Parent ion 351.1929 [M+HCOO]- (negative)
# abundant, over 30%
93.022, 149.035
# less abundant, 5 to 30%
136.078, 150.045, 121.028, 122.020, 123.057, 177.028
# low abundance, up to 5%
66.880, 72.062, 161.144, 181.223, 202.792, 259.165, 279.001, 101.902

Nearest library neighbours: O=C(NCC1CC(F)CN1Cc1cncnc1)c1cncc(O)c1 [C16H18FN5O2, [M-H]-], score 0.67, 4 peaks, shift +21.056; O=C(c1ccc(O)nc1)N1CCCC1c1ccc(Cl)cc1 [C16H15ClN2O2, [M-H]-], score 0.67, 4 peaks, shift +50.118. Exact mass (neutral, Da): 306.1943. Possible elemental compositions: C17H26N2O3 (+1.2 ppm), C15H31O4P (-4.2 ppm), C15H23FN6 (-6.9 ppm), C13H22N8O (+9.9 ppm); 15 CHNOPSFCl formulas within 10 ppm. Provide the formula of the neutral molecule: C17H26N2O3. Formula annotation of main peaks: 177.028 C8H5N2O3-; 149.035 C7H5N2O2-; 123.057 C6H7N2O-; 93.022 C5H3NO-. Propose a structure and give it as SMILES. CC(C)Oc1cncc(C(=O)NCC(O)C2CCCCC2)c1. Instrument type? Bruker timsTOF Pro 2. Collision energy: 60 eV. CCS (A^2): 189.6.
